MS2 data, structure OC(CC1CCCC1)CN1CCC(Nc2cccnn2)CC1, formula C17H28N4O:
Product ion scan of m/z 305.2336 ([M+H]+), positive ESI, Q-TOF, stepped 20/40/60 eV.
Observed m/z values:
mz: 84.081; 98.097; 134.071; 148.087; 162.103; 208.170; 210.186; 305.234
I(rel): 7; 10; 5; 6; 21; 15; 43; 100
label: C5H10N+; C6H12N+; C7H8N3+; C8H10N3+; C9H12N3+; C13H22NO+; C13H24NO+; C17H29N4O+
Ion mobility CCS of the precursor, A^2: 176.2
